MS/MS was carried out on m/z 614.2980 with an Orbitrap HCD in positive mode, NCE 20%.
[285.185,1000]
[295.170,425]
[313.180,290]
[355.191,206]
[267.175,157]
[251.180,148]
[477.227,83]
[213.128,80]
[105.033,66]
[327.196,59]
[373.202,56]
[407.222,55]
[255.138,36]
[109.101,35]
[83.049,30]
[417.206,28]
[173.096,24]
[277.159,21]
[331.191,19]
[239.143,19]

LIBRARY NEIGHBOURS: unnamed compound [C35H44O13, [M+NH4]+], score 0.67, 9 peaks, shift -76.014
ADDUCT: [M+NH4]+
NEUTRAL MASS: 596.2621
CANDIDATE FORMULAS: C32H44ClF2O4P (+1.3 ppm), C33H40O10 (+3.4 ppm), C20H44F3N8O3PS2 (-4.3 ppm); 275 CHNOPSFCl formulas within 5 ppm
FORMULA: C33H40O10
FRAGMENTS: 477.227 C29H33O6+, 355.191 C22H27O4+, 105.033 C7H5O+
CLASS: Diterpenoids
SMILES: O(C(C)=O)C1C(=O)C=C(C)C(OC(C)=O)C2C(OC(=O)c3ccccc3)C(C)CC2(OC(C)=O)C(=O)C(C)C=CC1(C)C
